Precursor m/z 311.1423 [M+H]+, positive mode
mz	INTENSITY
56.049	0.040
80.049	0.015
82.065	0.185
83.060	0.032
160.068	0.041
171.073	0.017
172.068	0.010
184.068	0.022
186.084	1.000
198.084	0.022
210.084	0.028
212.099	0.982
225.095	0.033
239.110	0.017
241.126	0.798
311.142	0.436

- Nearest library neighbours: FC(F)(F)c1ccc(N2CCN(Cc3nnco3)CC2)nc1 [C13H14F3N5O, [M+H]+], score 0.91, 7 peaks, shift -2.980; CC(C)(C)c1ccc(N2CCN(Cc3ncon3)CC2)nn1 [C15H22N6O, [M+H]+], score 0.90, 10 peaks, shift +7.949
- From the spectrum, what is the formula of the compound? C13H16F2N6O
- Which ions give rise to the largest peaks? 241.126 C11H15F2N4+; 225.095 C10H11F2N4+; 212.099 C10H12F2N3+; 186.084 C8H10F2N3+; 160.068 C6H8F2N3+; 83.060 C4H7N2+; 82.065 C5H8N+; 56.049 C3H6N+
- Which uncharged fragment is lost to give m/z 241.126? C2H2N2O
- Please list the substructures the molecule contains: tertiary amine, piperazine, pyrimidine
- Top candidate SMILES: n1c(C(F)F)cc(N2CCN(Cc3ncon3)CC2)nc1C
- Instrument: Orbitrap ID-X
- Which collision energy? NCE 30%
